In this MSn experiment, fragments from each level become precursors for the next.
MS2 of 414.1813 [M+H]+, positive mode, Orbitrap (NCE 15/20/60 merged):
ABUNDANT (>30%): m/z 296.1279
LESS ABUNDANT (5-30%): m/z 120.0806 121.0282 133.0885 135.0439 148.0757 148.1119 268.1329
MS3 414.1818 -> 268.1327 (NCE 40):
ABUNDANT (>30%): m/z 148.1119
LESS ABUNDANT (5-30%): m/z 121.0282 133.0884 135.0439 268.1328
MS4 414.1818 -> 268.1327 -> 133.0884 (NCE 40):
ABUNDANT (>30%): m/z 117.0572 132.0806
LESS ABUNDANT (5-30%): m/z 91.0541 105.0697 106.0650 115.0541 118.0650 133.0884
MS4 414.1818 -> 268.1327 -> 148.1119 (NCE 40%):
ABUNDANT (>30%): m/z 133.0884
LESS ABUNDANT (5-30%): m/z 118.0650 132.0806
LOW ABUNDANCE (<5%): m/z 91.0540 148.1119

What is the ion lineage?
C25H24N3O3+ -(C8H6N2O)-> C17H18NO2+ -(C8H7O2)-> C9H11N+
C25H24N3O3+ -(C8H6N2O)-> C17H18NO2+ -(C7H4O2)-> C10H14N+
1. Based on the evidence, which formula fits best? C25H23N3O3
2. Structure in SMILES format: CCc1cccc(C)c1NC(=O)COc1ccccc1C(=O)Nc1ccc(C#N)cc1
